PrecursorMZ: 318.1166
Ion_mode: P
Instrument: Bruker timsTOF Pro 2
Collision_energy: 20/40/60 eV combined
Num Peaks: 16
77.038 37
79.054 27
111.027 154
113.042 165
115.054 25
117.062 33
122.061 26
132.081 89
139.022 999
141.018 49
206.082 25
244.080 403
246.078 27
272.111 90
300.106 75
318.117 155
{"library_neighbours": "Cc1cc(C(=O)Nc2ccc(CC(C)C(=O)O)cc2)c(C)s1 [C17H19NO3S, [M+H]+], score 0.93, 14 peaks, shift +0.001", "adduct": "[M+H]+", "neutral_mass": "317.1086", "formula": "C17H19NO3S", "fragments": "300.106 C17H18NO2S+; 272.111 C16H18NOS+; 244.080 C14H14NOS+; 139.022 C7H7OS+; 132.081 C9H10N+; 113.042 C6H9S+; 111.027 C6H7S+; 77.038 C6H5+", "neutral_losses": "H2O (water) to 300.106, CH2O2 (formic acid (or H2O + CO)) to 272.111", "smiles": "c1(C)c(C(=O)Nc2ccc(CC(C)C(=O)O)cc2)csc1C"}
